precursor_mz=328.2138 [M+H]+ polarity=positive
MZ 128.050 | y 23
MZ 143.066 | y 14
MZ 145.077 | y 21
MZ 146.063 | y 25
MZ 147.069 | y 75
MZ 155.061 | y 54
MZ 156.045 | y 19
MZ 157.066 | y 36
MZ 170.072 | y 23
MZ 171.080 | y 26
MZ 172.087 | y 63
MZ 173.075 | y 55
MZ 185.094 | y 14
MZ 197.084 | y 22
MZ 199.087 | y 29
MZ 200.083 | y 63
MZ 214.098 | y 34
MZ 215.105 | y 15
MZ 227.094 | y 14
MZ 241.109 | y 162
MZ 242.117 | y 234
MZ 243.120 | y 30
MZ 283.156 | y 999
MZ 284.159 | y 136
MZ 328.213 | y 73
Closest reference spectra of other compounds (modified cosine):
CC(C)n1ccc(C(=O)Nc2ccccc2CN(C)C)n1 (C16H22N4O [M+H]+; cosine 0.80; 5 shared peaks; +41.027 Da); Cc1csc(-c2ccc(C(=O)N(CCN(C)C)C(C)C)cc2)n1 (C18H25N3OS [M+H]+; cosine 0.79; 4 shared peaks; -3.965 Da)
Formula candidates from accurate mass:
C18H25N5O (+1.9 ppm), C14H30FNO6 (+2.5 ppm), C12H27F2N5O3 (-5.1 ppm); 17 CHNOPSFCl formulas within 10 ppm
Which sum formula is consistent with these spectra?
C18H25N5O
Key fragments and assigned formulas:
283.156 C16H19N4O+, 242.117 C13H14N4O+, 241.109 C13H13N4O+
Structural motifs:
amide; tertiary amine; aniline nitrogen; benzene ring; pyrazole
Connectivity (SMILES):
CN(C)CCN(C(=O)c1cccc(Nc2cnn(C)c2)c1)C1CC1
Instrument:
Bruker timsTOF Pro 2
Energy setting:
20/40/60 eV combined
Collision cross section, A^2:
184.6
